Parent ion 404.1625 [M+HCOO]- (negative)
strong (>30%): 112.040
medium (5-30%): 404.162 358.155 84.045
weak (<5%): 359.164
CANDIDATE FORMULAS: C19H22FN3O3 (-0.6 ppm), C19H25ClF3N (+4.3 ppm), C11H21N9O5 (-6.3 ppm), C13H24F3N3O5 (-7.0 ppm), C14H28ClF2N3OS (+9.3 ppm); 65 CHNOPSFCl formulas within 10 ppm
FORMULA: C19H22FN3O3
GROUPS: amide; lactam; benzene ring; aryl fluoride
SMILES: CNC(=O)C1CC(=O)N(C2CN(C(=O)C3(c4ccc(F)cc4)CC3)C2)C1
INSTRUMENT: Bruker timsTOF Pro 2
COLLISION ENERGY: 20/40/60 eV combined
CCS: 194.6
